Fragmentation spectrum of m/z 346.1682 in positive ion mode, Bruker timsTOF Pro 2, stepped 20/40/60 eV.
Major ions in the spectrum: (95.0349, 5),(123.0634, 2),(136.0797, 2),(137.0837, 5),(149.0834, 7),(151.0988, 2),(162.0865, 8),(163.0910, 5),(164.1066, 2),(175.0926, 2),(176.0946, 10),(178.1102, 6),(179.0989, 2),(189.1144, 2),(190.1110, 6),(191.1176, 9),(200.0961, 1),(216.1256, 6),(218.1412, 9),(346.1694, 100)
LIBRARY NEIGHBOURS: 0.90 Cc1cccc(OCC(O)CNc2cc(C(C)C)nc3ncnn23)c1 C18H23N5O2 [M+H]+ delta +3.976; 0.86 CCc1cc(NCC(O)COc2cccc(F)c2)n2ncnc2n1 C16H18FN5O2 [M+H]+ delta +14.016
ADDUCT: [M+H]+
CANDIDATE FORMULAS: C12H23F4N5S (-0.3 ppm), C17H20FN5O2 (+2.4 ppm), C15H30Cl2FNO2 (-8.2 ppm); 49 CHNOPSFCl formulas within 10 ppm
FORMULA: C17H20FN5O2
SMILES: CC(C)c1cc(NCC(O)COc2cccc(F)c2)n2ncnc2n1
